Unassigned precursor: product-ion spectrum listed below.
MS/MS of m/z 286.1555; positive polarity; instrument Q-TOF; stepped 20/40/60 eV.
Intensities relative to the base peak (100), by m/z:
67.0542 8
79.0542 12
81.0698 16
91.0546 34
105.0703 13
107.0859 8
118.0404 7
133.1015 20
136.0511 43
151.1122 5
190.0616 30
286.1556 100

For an [M+H]+ ion, the uncharged species has mass 286.1555 - 1.0073 = 285.1482 Da.
Q: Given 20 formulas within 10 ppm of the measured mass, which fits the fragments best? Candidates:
C16H19N3O2 +1.7 ppm, 100%
C11H20ClN7 +4.7 ppm, 94%
C9H16FN9O +7.2 ppm, 84%
With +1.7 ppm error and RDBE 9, C16H19N3O2 fits the fragments better than the alternatives.
Product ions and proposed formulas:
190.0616 C9H8N3O2+, loss of C7H12
136.0511 C6H6N3O+, loss of C10H14O
118.0404 C6H4N3+, loss of C10H16O2
107.0859 C8H11+, loss of C8H9N3O2
81.0698 C6H9+, loss of C10H11N3O2
79.0542 C6H7+, loss of C10H13N3O2
67.0542 C5H7+, loss of C11H13N3O2
Fragmentation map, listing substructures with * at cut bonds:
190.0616 *CC(*)c1nc(-c2ccc[nH]c2=O)no1
107.0859 *CC(*)C1CCCCC1
81.0698 *C1CCCCC1
The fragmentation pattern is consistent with n1c(-c2ccc[nH]c2=O)noc1C1CC1C1CCCCC1, formula C16H19N3O2.
